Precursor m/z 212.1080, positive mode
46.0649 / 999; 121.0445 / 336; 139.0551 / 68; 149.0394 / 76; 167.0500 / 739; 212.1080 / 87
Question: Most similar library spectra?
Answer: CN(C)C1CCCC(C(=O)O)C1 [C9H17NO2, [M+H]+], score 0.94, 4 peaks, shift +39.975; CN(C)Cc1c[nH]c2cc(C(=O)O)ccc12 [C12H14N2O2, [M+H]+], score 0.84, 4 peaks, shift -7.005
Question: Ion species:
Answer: [M+H]+
Question: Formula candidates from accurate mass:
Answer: C11H14FNO2 (-0.6 ppm), C6H15ClFN5 (+3.4 ppm), C14H13NO (+4.8 ppm)
Question: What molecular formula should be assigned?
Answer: C11H14FNO2
Question: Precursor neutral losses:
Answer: C2H7N (dimethylamine or ethylamine) to 167.0500
Question: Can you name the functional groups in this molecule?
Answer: carboxylic acid; tertiary amine; benzene ring; aryl fluoride
Question: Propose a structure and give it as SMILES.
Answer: CN(C)C(C)(C(=O)O)c1ccc(F)cc1
Question: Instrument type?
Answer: Orbitrap ID-X
Question: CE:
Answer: 20% (normalized)
